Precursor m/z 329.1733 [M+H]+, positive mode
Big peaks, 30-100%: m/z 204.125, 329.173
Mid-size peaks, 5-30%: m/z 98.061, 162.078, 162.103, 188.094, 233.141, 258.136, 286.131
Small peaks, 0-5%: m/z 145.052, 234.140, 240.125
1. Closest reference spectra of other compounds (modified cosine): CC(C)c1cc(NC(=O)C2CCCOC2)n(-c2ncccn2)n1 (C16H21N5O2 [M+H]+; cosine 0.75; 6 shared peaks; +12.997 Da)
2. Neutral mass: 328.1648
3. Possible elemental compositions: C8H22ClFN10O (+2.9 ppm), C16H20N6O2 (+3.8 ppm), C11H26FN4O4P (-4.7 ppm), C15H24N2O6 (+7.9 ppm), C13H26F2N2O3S (+8.5 ppm); 41 CHNOPSFCl formulas within 10 ppm
4. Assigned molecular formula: C16H20N6O2
5. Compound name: 1-methyl-5-oxo-N-[3-(propan-2-yl)-1-(pyrimidin-2-yl)-1H-pyrazol-5-yl]pyrrolidine-3-carboxamide
6. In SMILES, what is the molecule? N(C(=O)C1CC(=O)N(C)C1)c1cc(C(C)C)nn1-c1ncccn1
7. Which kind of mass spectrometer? Bruker timsTOF Pro 2
8. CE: 20/40/60 eV combined
